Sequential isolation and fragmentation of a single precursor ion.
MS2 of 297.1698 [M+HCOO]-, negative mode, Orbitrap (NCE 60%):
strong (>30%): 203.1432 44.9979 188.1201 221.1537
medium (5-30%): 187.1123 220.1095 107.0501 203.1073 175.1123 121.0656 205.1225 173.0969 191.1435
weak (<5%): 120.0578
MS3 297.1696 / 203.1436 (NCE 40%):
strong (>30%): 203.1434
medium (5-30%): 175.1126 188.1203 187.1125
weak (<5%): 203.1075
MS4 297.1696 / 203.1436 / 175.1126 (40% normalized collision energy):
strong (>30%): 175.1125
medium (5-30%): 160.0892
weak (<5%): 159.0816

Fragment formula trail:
C16H25O5-, minus C2H6O4 gives C14H19O-, minus C2H4 gives C12H15O-
- State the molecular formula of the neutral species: C15H24O3
- Give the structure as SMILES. CC1=CC(=O)C2C(C)(C)CC(O)CC2(C)C1CO
- Name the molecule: 2alpha,11-dihydroxy-6-oxodrim-7-ene
- Family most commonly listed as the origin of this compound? Trichocomaceae
